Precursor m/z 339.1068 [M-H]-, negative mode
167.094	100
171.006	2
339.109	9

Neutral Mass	340.1147
Formula	C15H15F3N4O2
Fragments	167.094 C7H11N4O-
Smiles	O=C(Cc1cc(F)c(F)cc1F)N1CCCC(c2nc(=O)[nH][nH]2)C1
Instrument	Bruker timsTOF Pro 2
Collision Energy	stepped 20/40/60 eV
Ccs	173.0
